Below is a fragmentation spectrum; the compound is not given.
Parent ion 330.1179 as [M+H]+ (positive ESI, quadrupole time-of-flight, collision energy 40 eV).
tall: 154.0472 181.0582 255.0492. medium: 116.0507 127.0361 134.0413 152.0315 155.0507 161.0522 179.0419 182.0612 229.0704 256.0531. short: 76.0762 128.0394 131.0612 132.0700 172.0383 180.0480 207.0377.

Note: [M+H]+ assumed; M = 330.1179 - 1.0073 = 329.1106 Da.
Elemental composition C13H14F3N5O2 (+2.0 ppm, RDBE 8), picked from 54 formulas within 10 ppm.
Given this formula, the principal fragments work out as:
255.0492 C10H6F3N4O+, loss of C3H9NO
229.0704 C9H8F3N4+, loss of C4H7NO2
179.0419 C9H5F2N2+, loss of C4H10FN3O2
76.0762 C3H10NO+, loss of C10H5F3N4O
Annotated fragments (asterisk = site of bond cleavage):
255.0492 *C(=O)Nc1cn(-c2ccccc2C(F)(F)F)nn1
229.0704 *Nc1cn(-c2ccccc2C(F)(F)F)nn1
76.0762 *NC(C)CO
All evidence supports C13H14F3N5O2 with the connectivity C(F)(F)(F)c1ccccc1-n1cc(NC(=O)NC(C)CO)nn1.
